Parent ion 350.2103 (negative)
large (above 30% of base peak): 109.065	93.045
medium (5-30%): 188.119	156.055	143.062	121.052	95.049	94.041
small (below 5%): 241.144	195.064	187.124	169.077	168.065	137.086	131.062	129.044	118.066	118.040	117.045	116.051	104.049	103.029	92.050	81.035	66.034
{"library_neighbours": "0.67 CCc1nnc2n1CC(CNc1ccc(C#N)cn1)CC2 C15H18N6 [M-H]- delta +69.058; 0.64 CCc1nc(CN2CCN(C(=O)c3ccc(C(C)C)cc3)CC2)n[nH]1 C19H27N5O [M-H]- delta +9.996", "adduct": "[M-H]-", "neutral_mass": "351.2171", "candidate_formulas": "C19H25N7 (+1.2 ppm), C11H26F5N7 (+1.7 ppm), C11H29N9O2S (+3.1 ppm), C12H30N7O3P (+8.0 ppm); 27 CHNOPSFCl formulas within 10 ppm", "formula": "C19H25N7", "groups": "tertiary amine, pyridine, pyrazole", "smiles": "CCc1nc(CN2Cc3cnn(-c4ccncc4)c3CC(C)(C)C2)n[nH]1", "instrument": "Bruker timsTOF Pro 2", "collision_energy": "60 eV", "ccs": "194.3"}
